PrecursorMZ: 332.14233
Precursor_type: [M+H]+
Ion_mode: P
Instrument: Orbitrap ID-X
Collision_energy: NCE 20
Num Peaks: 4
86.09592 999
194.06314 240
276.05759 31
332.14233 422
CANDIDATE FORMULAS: C17H21N3O2S (-1.2 ppm), C10H21N9S2 (-3.3 ppm), C18H22NO3P (+4.0 ppm); 26 CHNOPSFCl formulas within 5 ppm
FORMULA: C17H21N3O2S
FRAGMENTS: 86.09592 C5H12N+
SMILES: CCN(CC)CC(=O)N1N=C(c2cccs2)CC1c1ccco1
